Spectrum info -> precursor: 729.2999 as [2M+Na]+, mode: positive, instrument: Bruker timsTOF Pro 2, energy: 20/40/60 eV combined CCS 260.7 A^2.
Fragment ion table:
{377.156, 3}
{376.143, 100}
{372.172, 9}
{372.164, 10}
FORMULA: C20H20FN3O2
